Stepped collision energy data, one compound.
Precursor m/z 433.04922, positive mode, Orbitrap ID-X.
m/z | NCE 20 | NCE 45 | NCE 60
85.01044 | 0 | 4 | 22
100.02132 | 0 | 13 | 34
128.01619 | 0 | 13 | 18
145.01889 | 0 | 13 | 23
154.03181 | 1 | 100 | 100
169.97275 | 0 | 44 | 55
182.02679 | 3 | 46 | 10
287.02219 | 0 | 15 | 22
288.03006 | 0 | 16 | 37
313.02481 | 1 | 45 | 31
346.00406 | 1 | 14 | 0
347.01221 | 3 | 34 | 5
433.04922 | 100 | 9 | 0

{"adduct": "[M+H]+", "formula": "C17H15F3N2O4S2", "smiles": "COC(=O)C(C)Sc1nc2c(c(=O)n1-c1ccc(OC(F)(F)F)cc1)SCC2"}
